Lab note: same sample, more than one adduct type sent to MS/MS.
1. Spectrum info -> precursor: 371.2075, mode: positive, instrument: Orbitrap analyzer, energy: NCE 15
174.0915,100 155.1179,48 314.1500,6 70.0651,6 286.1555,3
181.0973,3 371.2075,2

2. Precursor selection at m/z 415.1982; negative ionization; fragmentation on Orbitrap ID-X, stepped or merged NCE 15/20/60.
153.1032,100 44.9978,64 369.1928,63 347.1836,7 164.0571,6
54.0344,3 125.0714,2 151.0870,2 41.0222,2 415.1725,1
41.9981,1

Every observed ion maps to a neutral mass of 370.2002 from 371.2075 as [M+H]+; 370.2000 from 415.1982 as [M+HCOO]-.
Q: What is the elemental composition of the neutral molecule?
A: C20H26N4O3
Q: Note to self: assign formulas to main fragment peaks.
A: from the [M+H]+ precursor, 314.1500 C17H20N3O3+, 286.1555 C16H20N3O2+, 174.0915 C11H12NO+, 155.1179 C8H15N2O+, 70.0651 C4H8N+
Q: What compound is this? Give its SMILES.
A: O=C(NC1CC1)C1CCCN1C(=O)NCc1ccc(N2CCCC2=O)cc1
